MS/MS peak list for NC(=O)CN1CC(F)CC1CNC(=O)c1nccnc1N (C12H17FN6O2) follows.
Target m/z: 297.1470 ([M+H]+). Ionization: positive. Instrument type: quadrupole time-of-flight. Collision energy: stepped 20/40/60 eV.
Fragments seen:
Tall (over 30%): 94.0404 [C4H4N3+]	114.0719 [C6H9FN+]	252.1263 [C11H15FN5O+]	297.1479 [C12H18FN6O2+]
Medium (5 to 30%): 67.0296 [C3H3N2+]	80.0497 [C5H6N+]	82.0654 [C5H8N+]	94.0656 [C6H8N+]	102.0717 [C5H9FN+]	122.0353 [C5H4N3O+]	139.0871 [C7H11N2O+]	151.0618 [C6H7N4O+]	159.0933 [C7H12FN2O+]	223.0995 [C10H12FN4O+]	232.1196 [C11H14N5O+]	277.1425 [C12H17N6O2+]
Short (up to 5%): 67.0550 [C5H7+]	130.0667 [C6H9FNO+]	189.0777	203.0929 [C10H11N4O+]
CCS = 165.1
